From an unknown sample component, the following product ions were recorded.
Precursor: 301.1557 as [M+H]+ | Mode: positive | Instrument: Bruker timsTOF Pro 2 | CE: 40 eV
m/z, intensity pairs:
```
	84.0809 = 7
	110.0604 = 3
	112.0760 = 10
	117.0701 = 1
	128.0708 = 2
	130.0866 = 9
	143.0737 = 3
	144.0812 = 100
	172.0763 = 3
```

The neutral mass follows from [M+H]+ as 301.1557 - 1.0073 = 300.1484 Da.
10 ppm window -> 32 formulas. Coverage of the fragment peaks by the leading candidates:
C8H22FN6O3P +3.1 ppm, 98%
C17H20N2O3 +3.4 ppm, 100%
C11H21N6O2P +6.9 ppm, 98%
C10H17FN8O2 +8.6 ppm, 100%
Result: C17H20N2O3 (+3.4 ppm, RDBE 9). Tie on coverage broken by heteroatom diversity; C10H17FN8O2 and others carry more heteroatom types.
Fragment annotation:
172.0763 C11H10NO+, loss of C6H11NO2
144.0812 C10H10N+, loss of C7H11NO3
130.0866 C6H12NO2+, loss of C11H9NO
112.0760 C6H10NO+, loss of C11H11NO2
84.0809 C5H10N+, loss of C12H11NO3; tetrahydropyridinium (piperidine type)
Observed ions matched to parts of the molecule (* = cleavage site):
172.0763 *C(=O)Cc1c[nH]c2cccc(C)c12
144.0812 *Cc1c[nH]c2cccc(C)c12
130.0866 *N1CCC(C(=O)O)CC1
84.0809 *C1CCN(*)CC1
In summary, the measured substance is Cc1cccc2[nH]cc(CC(=O)N3CCC(C(=O)O)CC3)c12, of composition C17H20N2O3.
